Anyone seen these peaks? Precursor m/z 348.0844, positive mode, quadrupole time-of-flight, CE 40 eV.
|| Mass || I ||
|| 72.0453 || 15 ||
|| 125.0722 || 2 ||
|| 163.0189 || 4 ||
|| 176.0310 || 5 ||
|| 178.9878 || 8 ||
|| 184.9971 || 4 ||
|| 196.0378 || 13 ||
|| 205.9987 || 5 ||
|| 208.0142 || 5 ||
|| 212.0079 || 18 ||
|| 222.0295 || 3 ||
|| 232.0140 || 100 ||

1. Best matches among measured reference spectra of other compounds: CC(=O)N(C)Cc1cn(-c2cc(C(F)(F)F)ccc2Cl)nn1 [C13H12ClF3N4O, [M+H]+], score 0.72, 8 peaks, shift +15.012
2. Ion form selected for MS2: [M+H]+
3. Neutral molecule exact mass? 347.0761
4. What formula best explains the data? C13H13ClF3N5O
5. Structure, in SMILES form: CN(C)C(=O)NCc1cn(-c2cc(C(F)(F)F)ccc2Cl)nn1
